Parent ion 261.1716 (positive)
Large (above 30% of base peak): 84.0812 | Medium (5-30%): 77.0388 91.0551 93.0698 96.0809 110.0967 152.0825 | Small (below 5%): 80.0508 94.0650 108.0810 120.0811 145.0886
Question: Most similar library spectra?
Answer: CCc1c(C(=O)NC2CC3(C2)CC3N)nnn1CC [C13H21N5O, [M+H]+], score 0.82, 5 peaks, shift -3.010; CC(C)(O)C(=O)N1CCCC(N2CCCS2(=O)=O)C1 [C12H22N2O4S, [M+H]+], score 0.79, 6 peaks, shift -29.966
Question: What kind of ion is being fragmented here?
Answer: [M+H-NH3]+
Question: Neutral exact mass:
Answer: 277.1903
Question: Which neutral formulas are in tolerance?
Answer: C11H24FN5O2 (-1.9 ppm), C14H23N5O (+2.2 ppm), C13H28ClN3O (-4.4 ppm), C13H27NO5 (+7.0 ppm); 7 CHNOPSFCl formulas within 10 ppm
Question: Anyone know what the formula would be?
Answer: C14H23N5O
Question: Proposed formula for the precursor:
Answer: C14H21N4O+
Question: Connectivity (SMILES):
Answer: CCc1c(C(=O)NC2CC(N)C23CCC3)nnn1CC
Question: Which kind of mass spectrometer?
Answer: Bruker timsTOF Pro 2
Question: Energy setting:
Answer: 40 eV
Question: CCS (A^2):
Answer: 159.5
